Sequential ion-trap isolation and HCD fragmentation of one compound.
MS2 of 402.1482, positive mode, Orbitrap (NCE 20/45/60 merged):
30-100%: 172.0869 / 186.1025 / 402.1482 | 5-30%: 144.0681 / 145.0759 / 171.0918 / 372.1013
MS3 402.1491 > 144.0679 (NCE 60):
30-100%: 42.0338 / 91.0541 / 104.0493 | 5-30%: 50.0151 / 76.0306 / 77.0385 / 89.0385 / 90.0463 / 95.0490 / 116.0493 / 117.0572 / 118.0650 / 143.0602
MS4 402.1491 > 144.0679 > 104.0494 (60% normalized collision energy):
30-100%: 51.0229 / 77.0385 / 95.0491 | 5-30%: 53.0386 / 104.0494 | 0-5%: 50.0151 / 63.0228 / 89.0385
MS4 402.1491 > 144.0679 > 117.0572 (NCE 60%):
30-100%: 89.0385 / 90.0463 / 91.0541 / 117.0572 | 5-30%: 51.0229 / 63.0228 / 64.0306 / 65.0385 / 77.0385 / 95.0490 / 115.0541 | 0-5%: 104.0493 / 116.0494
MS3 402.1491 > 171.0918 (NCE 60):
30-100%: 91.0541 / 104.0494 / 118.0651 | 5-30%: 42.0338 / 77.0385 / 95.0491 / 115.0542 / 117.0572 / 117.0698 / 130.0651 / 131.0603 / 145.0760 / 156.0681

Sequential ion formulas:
C20H24N3O4S+ -(C11H16NO4S)-> C9H8N2+ -(C2H2N)-> C7H6N+
C20H24N3O4S+ -(C11H16NO4S)-> C9H8N2+ -(CHN)-> C8H7N+
C20H24N3O4S+ -(C9H13NO4S)-> C11H11N2+
Determine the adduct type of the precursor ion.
[M+H]+
Formula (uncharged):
C20H23N3O4S
Identify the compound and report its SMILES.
COc1cc(S(=O)(=O)NC(C)c2ccc(-n3ccnc3)cc2)c(OC)cc1C
